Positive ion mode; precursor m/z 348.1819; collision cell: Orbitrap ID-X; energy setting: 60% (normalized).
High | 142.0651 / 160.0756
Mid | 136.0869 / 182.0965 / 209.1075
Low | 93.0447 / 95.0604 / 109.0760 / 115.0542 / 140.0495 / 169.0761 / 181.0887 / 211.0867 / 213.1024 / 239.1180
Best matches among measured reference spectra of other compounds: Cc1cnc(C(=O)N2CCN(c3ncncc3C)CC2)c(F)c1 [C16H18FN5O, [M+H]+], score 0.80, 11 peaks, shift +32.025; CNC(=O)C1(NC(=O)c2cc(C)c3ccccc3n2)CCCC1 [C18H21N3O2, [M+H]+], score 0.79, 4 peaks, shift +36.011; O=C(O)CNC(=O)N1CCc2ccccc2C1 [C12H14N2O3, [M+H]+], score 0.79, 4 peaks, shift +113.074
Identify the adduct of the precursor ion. [M+H]+
Molecular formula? C20H21N5O
Note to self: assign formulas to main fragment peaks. 209.1075 C14H13N2+, 169.0761 C11H9N2+, 142.0651 C10H8N+, 136.0869 C7H10N3+
Structural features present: amide; benzene ring; pyridine; piperazine; pyrimidine
Resolved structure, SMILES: Cc1ccc2nc(C(=O)N3CCN(c4ccnc(C)n4)CC3)ccc2c1
